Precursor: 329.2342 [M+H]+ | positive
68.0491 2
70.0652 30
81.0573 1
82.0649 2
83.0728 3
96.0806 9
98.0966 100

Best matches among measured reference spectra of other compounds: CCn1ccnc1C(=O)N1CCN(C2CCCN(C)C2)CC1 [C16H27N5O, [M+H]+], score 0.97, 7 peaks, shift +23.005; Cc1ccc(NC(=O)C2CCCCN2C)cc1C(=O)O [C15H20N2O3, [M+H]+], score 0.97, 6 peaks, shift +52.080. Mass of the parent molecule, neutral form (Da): 328.2263. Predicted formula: C19H28N4O. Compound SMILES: CN1CCCC(N2CCN(CCOc3ccccc3C#N)CC2)C1. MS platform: Bruker timsTOF Pro 2. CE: 60 eV. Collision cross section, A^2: 175.8.
